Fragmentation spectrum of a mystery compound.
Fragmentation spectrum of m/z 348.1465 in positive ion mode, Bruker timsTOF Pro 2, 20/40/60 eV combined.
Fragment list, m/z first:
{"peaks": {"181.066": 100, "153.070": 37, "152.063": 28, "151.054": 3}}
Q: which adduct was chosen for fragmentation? [M+H]+. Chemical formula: C19H17N5O2. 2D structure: NC(=O)c1cn(C2CN(C(=O)c3ccccc3-c3ccccc3)C2)nn1.
